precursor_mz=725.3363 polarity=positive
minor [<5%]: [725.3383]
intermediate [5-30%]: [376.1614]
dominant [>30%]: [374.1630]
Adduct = [2M+Na]+
Formula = C16H25N5O2S
Instrument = Bruker timsTOF Pro 2
Collision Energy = 20 eV
Ccs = 262.9
